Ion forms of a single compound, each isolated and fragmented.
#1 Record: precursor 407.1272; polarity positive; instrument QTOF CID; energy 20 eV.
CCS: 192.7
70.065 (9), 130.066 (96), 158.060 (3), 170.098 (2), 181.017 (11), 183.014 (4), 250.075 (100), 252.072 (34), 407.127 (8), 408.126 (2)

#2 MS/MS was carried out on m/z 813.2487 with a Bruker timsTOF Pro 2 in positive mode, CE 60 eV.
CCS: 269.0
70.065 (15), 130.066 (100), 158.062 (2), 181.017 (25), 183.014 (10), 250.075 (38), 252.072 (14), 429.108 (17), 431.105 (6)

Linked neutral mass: 406.1199 from 407.1272 as [M+H]+; 406.1207 from 813.2487 as [2M+H]+
Q: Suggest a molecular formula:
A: C22H19ClN4O2
Q: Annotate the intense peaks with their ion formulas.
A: from the [2M+H]+ precursor, 250.075 C12H13ClN3O+, 181.017 C8H6ClN2O+, 130.066 C9H8N+, 70.065 C4H8N+
Q: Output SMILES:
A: O=C(Cc1c[nH]c2ccccc12)N(Cc1nnc(-c2ccccc2Cl)o1)C1CC1
